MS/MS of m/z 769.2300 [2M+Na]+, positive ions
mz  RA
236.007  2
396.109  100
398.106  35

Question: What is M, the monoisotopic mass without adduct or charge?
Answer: 373.1193
Question: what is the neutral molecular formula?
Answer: C19H20ClN3O3
Question: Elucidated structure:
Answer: Cc1ccc(NC(=O)CN(C)C(=O)CNC(=O)c2cccc(Cl)c2)cc1
Question: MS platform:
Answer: Bruker timsTOF Pro 2
Question: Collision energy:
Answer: 60 eV
Question: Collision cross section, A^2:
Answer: 256.6
